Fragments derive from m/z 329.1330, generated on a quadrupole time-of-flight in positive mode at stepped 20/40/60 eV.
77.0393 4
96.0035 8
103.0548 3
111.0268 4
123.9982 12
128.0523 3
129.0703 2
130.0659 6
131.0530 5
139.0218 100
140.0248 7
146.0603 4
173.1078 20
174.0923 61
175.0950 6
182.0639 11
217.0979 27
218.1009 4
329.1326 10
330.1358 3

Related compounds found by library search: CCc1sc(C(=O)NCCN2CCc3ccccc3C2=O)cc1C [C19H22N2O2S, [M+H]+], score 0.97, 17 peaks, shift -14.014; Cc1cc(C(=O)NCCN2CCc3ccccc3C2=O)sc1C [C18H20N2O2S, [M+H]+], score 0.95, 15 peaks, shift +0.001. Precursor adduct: [M+H]+. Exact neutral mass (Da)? 328.1245. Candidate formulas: C18H17F5 (+2.1 ppm), C18H20N2O2S (+3.6 ppm), C15H18F2N2O4 (+6.9 ppm); 57 CHNOPSFCl formulas within 10 ppm. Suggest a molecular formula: C18H20N2O2S. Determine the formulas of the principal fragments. 217.0979 C12H13N2O2+; 182.0639 C9H12NOS+; 174.0923 C11H12NO+; 173.1078 C11H13N2+; 139.0218 C7H7OS+; 130.0659 C9H8N+; 123.9982 C6H4OS+; 96.0035 C5H4S+. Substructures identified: amide, lactam, benzene ring, thiophene. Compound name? 5-ethyl-N-[2-(1-oxo-1,2,3,4-tetrahydroisoquinolin-2-yl)ethyl]thiophene-2-carboxamide. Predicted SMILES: CCc1ccc(C(=O)NCCN2CCc3ccccc3C2=O)s1.
